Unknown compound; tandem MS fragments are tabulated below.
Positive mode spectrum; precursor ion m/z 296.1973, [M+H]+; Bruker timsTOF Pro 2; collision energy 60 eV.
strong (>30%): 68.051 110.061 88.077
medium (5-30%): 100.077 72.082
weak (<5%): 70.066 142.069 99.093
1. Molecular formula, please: C15H25N3O3
2. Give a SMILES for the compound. Cc1noc(C)c1CNC(C(=O)N1CCOCC1)C(C)C
